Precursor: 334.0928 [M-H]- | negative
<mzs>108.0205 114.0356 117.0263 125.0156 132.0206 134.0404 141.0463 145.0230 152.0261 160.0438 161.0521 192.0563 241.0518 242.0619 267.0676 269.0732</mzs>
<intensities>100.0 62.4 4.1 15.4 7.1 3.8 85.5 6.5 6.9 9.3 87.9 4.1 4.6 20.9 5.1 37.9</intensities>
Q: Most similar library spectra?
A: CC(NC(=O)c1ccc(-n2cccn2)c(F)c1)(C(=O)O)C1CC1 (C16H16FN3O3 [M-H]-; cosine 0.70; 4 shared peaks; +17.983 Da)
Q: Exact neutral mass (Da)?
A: 335.0994
Q: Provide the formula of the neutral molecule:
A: C15H12F3N5O
Q: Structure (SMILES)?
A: O=C(Nc1cnn(CC(F)F)c1)c1ccc(-n2cccn2)c(F)c1
Q: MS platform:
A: Bruker timsTOF Pro 2
Q: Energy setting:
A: 40 eV
Q: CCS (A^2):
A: 178.5
